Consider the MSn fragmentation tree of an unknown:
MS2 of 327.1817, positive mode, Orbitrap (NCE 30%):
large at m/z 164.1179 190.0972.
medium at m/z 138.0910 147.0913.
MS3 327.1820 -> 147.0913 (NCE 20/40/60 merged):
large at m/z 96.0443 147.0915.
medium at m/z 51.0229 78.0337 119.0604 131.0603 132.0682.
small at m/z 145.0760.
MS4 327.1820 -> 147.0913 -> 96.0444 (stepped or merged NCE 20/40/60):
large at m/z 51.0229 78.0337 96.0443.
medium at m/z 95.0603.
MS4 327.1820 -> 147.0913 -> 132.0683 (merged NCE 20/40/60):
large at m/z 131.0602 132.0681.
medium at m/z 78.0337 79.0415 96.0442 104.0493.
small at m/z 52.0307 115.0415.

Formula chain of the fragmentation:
C18H23N4O2+ -(C9H12N2O2)-> C9H11N2+ -(CH3)-> C8H8N2+
Adduct	[M+H]+
Formula	C18H22N4O2
Smiles	CCOc1cccc(NC(=O)NC2CCN(c3ccccn3)C2)c1
